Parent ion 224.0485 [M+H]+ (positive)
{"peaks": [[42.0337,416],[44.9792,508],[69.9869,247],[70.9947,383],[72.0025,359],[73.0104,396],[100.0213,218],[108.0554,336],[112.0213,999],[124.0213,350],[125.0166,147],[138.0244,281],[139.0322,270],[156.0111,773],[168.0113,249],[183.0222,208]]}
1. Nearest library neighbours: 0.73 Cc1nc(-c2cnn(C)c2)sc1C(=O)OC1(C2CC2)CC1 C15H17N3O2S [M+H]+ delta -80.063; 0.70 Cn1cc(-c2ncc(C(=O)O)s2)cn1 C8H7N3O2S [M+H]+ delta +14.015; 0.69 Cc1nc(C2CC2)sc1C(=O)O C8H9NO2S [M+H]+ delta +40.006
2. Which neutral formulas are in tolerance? C7H11FNO4P (+1.1 ppm), C9H9N3O2S (-1.5 ppm), C7H3F2N7 (-2.6 ppm), C6H7F2N3O4 (+3.4 ppm), C9H6F5N (-3.7 ppm); 6 CHNOPSFCl formulas within 5 ppm
3. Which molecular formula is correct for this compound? C9H9N3O2S
4. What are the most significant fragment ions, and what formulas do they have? 100.0213 C4H6NS+
5. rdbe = 7
6. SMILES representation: n1(C)cc(-c2nc(C)c(C(=O)O)s2)cn1
7. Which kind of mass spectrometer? Orbitrap ID-X
8. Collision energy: NCE 60
